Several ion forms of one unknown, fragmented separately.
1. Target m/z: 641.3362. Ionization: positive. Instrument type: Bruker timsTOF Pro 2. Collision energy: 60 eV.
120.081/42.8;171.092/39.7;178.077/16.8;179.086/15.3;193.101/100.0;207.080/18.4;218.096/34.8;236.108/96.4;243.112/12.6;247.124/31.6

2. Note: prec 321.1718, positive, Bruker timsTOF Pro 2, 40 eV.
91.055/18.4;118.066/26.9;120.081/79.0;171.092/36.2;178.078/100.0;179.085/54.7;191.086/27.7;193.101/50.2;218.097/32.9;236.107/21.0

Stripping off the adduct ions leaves 320.1645 from 641.3362 as [2M+H]+, 320.1645 from 321.1718 as [M+H]+.
{"formula": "C19H20N4O", "fragments": "from the [2M+H]+ precursor, 236.108 C16H14NO+, 218.096 C16H12N+, 207.080 C15H11O+, 120.081 C8H10N+", "name": "N-{[3-(aminomethyl)phenyl]methyl}-2-phenyl-2-(1H-pyrazol-1-yl)acetamide", "smiles": "NCc1cccc(CNC(=O)C(c2ccccc2)n2cccn2)c1"}
